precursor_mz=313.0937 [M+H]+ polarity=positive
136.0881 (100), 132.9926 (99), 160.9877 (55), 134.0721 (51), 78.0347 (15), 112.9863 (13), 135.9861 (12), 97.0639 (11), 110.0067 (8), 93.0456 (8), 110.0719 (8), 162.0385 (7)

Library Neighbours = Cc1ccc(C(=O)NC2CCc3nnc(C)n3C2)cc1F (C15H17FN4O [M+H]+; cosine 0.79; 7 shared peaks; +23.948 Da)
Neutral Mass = 312.0856
Formula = C13H14F2N4OS
Precursor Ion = C13H15F2N4OS+
Fragments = 160.9877 C6H3F2OS+; 135.9861 C6H2NOS+; 132.9926 C5H3F2S+
Groups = amide, thiophene
Smiles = Cc1nc2n(n1)CC(NC(=O)c1ccsc1C(F)F)CC2
Instrument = Bruker timsTOF Pro 2
Collision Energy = 60 eV
Ccs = 165.9
